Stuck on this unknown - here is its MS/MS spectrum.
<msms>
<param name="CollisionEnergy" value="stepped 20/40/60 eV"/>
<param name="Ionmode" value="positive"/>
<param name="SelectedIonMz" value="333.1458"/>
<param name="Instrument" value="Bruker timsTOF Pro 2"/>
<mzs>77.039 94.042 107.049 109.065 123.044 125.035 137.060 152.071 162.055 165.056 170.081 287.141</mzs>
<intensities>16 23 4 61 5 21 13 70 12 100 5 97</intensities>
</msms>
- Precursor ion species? [M+H]+
- Formula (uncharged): C17H20N2O5
- Elucidated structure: COc1cccc(C(NC(=O)c2cc(C(C)(C)C)on2)C(=O)O)c1
